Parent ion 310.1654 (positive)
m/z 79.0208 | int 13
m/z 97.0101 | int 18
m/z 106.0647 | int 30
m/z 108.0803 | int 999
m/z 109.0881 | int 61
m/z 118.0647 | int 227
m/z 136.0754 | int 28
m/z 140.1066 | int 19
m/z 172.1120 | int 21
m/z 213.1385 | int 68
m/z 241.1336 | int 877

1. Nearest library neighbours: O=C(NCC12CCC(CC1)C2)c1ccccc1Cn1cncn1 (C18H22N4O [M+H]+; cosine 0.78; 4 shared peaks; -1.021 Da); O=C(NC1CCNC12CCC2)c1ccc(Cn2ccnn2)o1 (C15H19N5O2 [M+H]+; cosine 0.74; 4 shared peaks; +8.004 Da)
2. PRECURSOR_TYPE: [M+H]+
3. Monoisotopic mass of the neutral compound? 309.1590
4. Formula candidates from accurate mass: C17H19N5O (-2.7 ppm), C11H24ClN5O3 (+4.4 ppm), C14H28FNOS2 (-4.9 ppm); 12 CHNOPSFCl formulas within 5 ppm
5. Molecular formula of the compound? C17H19N5O
6. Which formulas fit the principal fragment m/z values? 241.1336 C15H17N2O+; 118.0647 C8H8N+; 108.0803 C7H10N+
7. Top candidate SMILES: Cc1ccc(C)n1CC(=O)Nc1ccc(Cn2cncn2)cc1
8. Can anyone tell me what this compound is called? 2-(2,5-dimethyl-1H-pyrrol-1-yl)-N-[4-(1H-1,2,4-triazol-1-ylmethyl)phenyl]acetamide
9. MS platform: Orbitrap ID-X
10. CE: NCE 30
